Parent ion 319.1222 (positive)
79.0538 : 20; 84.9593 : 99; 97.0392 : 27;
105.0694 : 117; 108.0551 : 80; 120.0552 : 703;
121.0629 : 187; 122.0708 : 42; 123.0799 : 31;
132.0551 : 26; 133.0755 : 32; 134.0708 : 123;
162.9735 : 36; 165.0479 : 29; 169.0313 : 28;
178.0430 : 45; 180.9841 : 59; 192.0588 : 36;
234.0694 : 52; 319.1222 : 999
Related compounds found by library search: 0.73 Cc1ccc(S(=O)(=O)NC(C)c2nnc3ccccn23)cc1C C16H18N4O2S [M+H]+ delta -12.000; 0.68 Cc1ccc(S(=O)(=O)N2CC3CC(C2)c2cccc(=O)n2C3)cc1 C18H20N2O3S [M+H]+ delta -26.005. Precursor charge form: [M+H]+. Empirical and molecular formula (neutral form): C15H18N4O2S. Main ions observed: 134.0708 C7H8N3+, 121.0629 C6H7N3+, 120.0552 C6H6N3+. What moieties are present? sulfonamide; benzene ring; pyrimidine. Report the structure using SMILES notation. Cc1ccc(C)c(S(=O)(=O)N2CC(Nc3ncccn3)C2)c1. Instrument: Orbitrap ID-X. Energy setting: merged NCE 20/45/60.
